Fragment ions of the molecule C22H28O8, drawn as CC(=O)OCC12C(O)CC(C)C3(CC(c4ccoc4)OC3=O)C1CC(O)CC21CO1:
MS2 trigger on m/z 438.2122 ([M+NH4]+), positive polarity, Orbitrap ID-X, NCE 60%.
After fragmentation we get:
strong (>30%): 157.1014 81.0333 [C5H5O+] 142.0780 [C11H10+] 95.0491 [C6H7O+] 155.0857 105.0698 [C8H9+] 169.1017 143.0858 [C11H11+] 91.0541 [C7H7+] 181.1018 183.1175 129.0699 [C10H9+]
